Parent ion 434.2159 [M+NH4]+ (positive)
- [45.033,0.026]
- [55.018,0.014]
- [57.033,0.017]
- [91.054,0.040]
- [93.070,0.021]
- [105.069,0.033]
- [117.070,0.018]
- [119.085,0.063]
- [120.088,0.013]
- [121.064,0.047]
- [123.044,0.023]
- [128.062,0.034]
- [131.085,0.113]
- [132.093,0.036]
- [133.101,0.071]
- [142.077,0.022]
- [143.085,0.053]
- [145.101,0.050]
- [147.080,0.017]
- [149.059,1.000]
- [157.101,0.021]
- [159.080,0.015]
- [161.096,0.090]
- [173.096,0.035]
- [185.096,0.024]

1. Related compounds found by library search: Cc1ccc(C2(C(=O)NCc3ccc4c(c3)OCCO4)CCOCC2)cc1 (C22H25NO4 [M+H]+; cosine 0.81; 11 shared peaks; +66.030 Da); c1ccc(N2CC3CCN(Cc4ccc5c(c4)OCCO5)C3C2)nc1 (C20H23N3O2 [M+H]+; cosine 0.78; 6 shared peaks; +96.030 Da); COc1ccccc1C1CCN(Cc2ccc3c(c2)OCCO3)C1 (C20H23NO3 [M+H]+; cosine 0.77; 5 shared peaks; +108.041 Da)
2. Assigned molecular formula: C23H28O7
3. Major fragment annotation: 161.096 C11H13O+; 149.059 C9H9O2+; 133.101 C10H13+; 131.085 C10H11+; 119.085 C9H11+
4. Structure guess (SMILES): CCc1ccc(C2OC(CO)C(O)C(O)C2O)cc1Cc1ccc2c(c1)OCCO2
5. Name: Licogliflozin
6. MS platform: Orbitrap ID-X
7. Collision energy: NCE 60
